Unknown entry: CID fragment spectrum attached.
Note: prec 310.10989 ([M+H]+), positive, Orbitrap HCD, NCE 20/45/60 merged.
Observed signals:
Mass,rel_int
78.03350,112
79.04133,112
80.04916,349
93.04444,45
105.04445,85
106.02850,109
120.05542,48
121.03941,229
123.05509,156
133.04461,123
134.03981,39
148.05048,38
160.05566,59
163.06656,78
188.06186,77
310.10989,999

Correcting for [M+H]+, the parent compound comes out at 310.10989 - 1.0073 = 309.1026 Da.
20 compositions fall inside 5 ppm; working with C16H12FN5O (+0.1 ppm; RDBE 13).
Candidate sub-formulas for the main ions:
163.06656 C9H8FN2+, loss of C7H5N3O
123.05509 C6H7N2O+, loss of C10H6FN3
121.03941 C6H5N2O+, loss of C10H8FN3
106.02850 C6H4NO+, loss of C10H9FN4
105.04445 C6H5N2+, loss of C10H8FN3O
80.04916 C5H6N+, loss of C11H7FN4O
78.03350 C5H4N+, loss of C11H9FN4O
Structural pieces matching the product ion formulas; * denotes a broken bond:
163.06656 *c1cn[nH]c1-c1ccc(F)cc1
123.05509 *NC(=O)c1ccncc1
121.03941 *NC(=O)c1ccncc1
106.02850 *C(=O)c1ccncc1
The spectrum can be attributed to N'-{[3-(4-fluorophenyl)-1H-pyrazol-4-yl]methylene}isonicotinohydrazide, C16H12FN5O, O=C(NN=Cc1cn[nH]c1-c1ccc(F)cc1)c1ccncc1.
